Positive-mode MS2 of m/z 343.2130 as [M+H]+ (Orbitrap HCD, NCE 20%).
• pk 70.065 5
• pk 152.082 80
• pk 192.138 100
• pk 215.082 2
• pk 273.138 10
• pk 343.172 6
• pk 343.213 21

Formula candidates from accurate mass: C19H26N4O2 (+0.4 ppm), C12H26N10S (-1.6 ppm), C18H31ClN2O2 (-4.9 ppm); 20 CHNOPSFCl formulas within 5 ppm. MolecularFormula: C19H26N4O2. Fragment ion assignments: 192.138 C12H18NO+; 152.082 C7H10N3O+; 70.065 C4H8N+. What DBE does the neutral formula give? 9. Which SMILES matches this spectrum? Cn1nc(CC)cc1NC(=O)N1CCCC1Cc1cccc(OC)c1.
